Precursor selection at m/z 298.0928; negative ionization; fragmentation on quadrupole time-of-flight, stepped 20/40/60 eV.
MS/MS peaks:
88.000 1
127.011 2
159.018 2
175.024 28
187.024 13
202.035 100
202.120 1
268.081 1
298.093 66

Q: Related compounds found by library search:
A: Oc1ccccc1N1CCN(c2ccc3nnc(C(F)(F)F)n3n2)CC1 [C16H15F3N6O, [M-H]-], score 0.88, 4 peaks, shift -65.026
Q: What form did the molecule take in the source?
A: [M-H]-
Q: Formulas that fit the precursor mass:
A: C11H19F2NO4S (-0.7 ppm), C12H12F3N5O (+2.3 ppm), C10H18FNO8 (-5.2 ppm), C13H21Cl2F2N (-6.1 ppm), C17H17NO2S (+6.9 ppm); 34 CHNOPSFCl formulas within 10 ppm
Q: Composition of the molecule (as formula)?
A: C12H12F3N5O
Q: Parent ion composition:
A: C12H11F3N5O-
Q: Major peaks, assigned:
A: 202.035 C6H3F3N5-; 187.024 C6H2F3N4-
Q: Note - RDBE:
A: 8
Q: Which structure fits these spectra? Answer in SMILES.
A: c12ccc(NC3C=CC(CO)C3)nn1c(C(F)(F)F)nn2
